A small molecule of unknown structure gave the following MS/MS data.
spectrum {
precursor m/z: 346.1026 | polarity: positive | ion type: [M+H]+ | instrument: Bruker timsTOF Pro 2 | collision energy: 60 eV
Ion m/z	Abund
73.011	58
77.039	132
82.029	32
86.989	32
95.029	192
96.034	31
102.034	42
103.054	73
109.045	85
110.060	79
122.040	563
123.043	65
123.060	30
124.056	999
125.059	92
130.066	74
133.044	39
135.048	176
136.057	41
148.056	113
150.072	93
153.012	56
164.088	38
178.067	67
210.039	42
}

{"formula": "C17H16FN3O2S", "groups": "lactam, thioether, benzene ring, pyrimidine, aryl fluoride", "smiles": "O=C1C(Sc2nc(=O)ccn2C2CC2)CCN1c1ccccc1F"}
